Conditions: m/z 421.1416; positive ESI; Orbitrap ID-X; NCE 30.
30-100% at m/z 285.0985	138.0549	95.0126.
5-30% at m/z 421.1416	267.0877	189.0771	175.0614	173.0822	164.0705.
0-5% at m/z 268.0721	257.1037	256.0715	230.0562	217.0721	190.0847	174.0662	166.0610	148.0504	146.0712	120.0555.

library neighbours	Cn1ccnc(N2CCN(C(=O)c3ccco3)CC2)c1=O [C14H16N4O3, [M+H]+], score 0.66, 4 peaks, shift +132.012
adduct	[M+H]+
candidate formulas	C21H17FN6O3 (-0.7 ppm), C13H21FN8O5S (+0.9 ppm), C17H26Cl2N4O4 (+2.9 ppm), C26H22F2OS (-3.9 ppm); 103 CHNOPSFCl formulas within 5 ppm
formula	C21H17FN6O3
fragments	189.0771 C9H9N4O+; 173.0822 C9H9N4+; 164.0705 C9H10NO2+; 138.0549 C7H8NO2+; 95.0126 C5H3O2+
smiles	O=C(c1ccco1)N1CCN(c2ncncc2-c2nc(-c3ccccc3F)no2)CC1
